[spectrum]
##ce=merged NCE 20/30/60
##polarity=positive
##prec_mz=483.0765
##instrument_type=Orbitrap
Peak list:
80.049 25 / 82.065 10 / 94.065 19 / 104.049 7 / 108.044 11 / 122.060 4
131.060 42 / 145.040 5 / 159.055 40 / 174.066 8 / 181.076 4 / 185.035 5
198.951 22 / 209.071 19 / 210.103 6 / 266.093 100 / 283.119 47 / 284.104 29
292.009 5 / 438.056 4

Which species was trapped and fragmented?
[M+H]+
Neutral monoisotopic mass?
482.0702
Deduce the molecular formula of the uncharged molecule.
C21H19BrN6O3
Substance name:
Complement factor D-IN-1
Best-matching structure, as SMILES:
NC(=O)c1nn(CC(=O)N2C(C(=O)Nc3cccc(Br)n3)CC3CC32)c2ccccc12
